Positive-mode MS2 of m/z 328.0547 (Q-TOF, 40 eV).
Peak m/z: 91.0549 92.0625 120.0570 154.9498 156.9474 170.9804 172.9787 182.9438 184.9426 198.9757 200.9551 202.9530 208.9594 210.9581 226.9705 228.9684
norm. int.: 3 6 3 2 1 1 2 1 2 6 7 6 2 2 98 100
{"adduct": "[M+H]+", "formula": "C14H18BrNO3", "smiles": "C1CC(O)CCN1Cc1cc2c(cc1Br)OCCO2", "name": "1-[(7-bromo-2,3-dihydro-1,4-benzodioxin-6-yl)methyl]piperidin-4-ol"}
